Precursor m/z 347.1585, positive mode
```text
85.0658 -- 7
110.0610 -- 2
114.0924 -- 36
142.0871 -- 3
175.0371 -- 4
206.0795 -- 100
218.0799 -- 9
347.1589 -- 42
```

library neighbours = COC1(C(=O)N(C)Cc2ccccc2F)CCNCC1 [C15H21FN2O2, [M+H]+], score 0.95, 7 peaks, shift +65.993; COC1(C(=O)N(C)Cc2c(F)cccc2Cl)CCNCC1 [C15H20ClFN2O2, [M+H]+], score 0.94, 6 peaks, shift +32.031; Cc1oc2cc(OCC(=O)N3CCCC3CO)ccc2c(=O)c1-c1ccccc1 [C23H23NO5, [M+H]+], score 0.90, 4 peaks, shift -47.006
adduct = [M+H]+
candidate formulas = C16H21F3N2O3 (+2.3 ppm), C14H23F5N2S (+2.9 ppm), C10H24ClFN6O4 (-5.6 ppm), C19H18N6O (-8.6 ppm); 66 CHNOPSFCl formulas within 10 ppm
formula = C16H21F3N2O3
groups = amide, methoxy, secondary amine, benzene ring, piperidine, trifluoromethyl
smiles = c1(OC(F)(F)F)ccccc1CN(C)C(=O)C1(OC)CCNCC1
instrument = Bruker timsTOF Pro 2
collision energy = 20 eV
ccs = 170.1
